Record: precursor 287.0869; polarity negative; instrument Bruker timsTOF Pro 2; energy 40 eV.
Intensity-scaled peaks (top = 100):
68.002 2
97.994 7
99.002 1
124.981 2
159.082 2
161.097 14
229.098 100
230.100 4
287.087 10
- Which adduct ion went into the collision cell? [M-H]-
- Formula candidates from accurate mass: C20H13FO (-3.0 ppm), C15H16N2O2S (+3.2 ppm), C9H18F2N2O4S (-4.7 ppm), C10H22FO4PS (-6.5 ppm); 43 CHNOPSFCl formulas within 10 ppm
- Composition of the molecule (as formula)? C15H16N2O2S
- RDB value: 9
- What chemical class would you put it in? Benzenoids / Benzene and substituted derivatives
- Predicted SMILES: O=C(Nc1nccs1)C1(c2ccccc2)CCOCC1
